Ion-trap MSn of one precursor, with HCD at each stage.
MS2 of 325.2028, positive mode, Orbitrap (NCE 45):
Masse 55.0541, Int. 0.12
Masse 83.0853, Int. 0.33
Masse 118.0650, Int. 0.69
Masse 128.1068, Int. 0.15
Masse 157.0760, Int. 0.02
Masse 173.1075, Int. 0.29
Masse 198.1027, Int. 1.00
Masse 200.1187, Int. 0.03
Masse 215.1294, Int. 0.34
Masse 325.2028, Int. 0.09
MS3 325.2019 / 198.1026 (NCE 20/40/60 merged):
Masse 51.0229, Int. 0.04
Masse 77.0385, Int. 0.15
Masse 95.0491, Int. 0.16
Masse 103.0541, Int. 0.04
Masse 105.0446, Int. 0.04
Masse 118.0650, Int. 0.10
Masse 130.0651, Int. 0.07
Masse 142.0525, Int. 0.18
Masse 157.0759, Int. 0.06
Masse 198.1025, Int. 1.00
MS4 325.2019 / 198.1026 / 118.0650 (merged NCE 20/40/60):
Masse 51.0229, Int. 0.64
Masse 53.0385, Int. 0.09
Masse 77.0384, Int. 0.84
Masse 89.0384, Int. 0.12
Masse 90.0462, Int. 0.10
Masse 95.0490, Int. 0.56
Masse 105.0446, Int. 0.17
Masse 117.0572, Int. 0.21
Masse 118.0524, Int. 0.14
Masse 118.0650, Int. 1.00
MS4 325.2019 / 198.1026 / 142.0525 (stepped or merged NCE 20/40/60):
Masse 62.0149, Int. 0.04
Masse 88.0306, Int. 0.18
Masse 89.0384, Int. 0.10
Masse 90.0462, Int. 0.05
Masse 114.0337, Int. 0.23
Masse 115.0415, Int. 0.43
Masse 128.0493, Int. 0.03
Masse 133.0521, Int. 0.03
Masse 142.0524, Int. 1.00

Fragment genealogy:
C19H25N4O+, minus C7H13NO gives C12H12N3+
1. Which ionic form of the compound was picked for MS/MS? [M+H]+
2. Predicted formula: C19H24N4O
3. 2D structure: Cc1nn(-c2ccccc2)c(C)c1C=NNC(=O)C1CCCCC1
4. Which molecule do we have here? N'-[(3,5-dimethyl-1-phenyl-1H-pyrazol-4-yl)methylene]cyclohexanecarbohydrazide
